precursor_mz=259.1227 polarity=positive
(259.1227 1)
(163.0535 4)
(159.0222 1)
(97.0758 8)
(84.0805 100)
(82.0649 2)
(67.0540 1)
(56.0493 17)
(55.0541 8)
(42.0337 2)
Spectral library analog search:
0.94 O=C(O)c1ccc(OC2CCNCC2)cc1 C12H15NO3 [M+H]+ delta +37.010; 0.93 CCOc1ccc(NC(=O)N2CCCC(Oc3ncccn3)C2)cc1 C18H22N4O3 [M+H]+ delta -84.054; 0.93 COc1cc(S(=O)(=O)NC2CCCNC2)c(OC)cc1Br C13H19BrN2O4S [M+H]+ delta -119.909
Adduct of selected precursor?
[M+H]+
Formulas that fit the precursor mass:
C10H15F5N2 (-0.4 ppm), C8H12F2N8 (+0.5 ppm), C18H14N2 (-1.1 ppm), C10H18N4O2S (+1.5 ppm), C7H19FN4O3S (-3.0 ppm); 7 CHNOPSFCl formulas within 5 ppm
Formula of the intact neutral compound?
C10H18N4O2S
Determine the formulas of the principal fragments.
163.0535 C5H11N2O2S+, 97.0758 C5H9N2+, 84.0805 C5H10N+, 56.0493 C3H6N+, 55.0541 C4H7+
Any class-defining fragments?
84.0805 = tetrahydropyridinium (piperidine type)
Connectivity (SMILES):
Cc1c(S(=O)(=O)NC2CCNCC2)cnn1C
MS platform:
Orbitrap ID-X
CE:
30% (normalized)
